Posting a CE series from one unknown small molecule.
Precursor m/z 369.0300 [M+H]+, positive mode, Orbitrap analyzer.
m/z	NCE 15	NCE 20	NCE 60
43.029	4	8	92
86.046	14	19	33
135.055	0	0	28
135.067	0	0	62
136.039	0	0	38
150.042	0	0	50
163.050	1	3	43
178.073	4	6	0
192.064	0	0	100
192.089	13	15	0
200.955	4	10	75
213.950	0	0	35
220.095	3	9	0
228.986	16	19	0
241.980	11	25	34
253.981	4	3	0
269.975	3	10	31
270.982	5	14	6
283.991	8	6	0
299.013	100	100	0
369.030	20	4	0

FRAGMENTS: 228.986 C9H10BrO2+, 200.955 C7H6BrO2+, 86.046 CH4N5+
FORMULA: C12H13BrN6O3
NAME: 4-{[(5-amino-1H-tetraazol-1-yl)imino]methyl}-5-bromo-2-ethoxyphenyl acetate
SMILES: CCOc1cc(C=Nn2nnnc2N)c(Br)cc1OC(C)=O
